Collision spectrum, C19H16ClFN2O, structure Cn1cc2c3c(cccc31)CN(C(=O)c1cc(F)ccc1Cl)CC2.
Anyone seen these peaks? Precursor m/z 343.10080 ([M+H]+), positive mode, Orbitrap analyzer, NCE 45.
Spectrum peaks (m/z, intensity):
146.09634 | 2 (C10H12N+); 156.98508 | 100 (C7H3ClFO+); 158.09642 | 30 (C11H12N+); 160.11218 | 2 (C11H14N+); 170.09653 | 31 (C12H12N+); 186.01161 | 3 (C8H6ClFNO+); 186.11520 | 26 (C12H14N2+); 188.10704 | 8
